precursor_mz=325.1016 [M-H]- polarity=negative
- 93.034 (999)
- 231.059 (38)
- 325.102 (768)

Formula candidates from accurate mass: C18H18N2O2S (-0.1 ppm), C12H21Cl2FN4O (+3.8 ppm), C13H18F4N2OS (+3.9 ppm); 30 CHNOPSFCl formulas within 5 ppm
Formula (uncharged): C18H18N2O2S
For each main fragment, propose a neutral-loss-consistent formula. 231.059 C12H11N2OS-; 93.034 C6H5O-
Please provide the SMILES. N#Cc1c(NC(=O)CCOc2ccccc2)sc2c1CCCC2
MS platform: Orbitrap ID-X
CE: NCE 20
